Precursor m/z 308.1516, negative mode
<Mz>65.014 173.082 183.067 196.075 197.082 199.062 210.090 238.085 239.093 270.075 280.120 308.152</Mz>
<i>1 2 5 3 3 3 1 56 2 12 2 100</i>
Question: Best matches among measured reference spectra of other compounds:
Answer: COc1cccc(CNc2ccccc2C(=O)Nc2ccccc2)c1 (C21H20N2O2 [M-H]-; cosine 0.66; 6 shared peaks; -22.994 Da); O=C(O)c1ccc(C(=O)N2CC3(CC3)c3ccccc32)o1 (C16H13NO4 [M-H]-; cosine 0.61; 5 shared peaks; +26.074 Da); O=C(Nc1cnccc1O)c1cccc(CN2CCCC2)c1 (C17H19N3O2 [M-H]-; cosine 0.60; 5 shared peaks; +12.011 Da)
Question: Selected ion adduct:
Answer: [M-H]-
Question: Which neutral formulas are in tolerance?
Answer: C9H20F5N5O (+0.2 ppm), C17H19N5O (-0.3 ppm), C13H24FNO6 (+0.4 ppm), C9H23N7O3S (+1.8 ppm), C14H25F2NO2S (+4.8 ppm); 11 CHNOPSFCl formulas within 5 ppm
Question: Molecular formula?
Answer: C17H19N5O
Question: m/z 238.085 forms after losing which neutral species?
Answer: C4H8N
Question: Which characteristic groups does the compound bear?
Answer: tertiary amine; benzene ring; pyrrolidine; pyrimidine
Question: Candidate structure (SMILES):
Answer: n1c(CN2CCCC2)cc(=O)n2[nH]c(-c3cccc(C)c3)nc12
Question: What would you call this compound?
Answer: 2-(3-METHYLPHENYL)-5-[(PYRROLIDIN-1-YL)METHYL]-4H,7H-[1,2,4]TRIAZOLO[1,5-A]PYRIMIDIN-7-ONE
Question: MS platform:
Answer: Orbitrap ID-X
Question: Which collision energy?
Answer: stepped or merged NCE 20/60
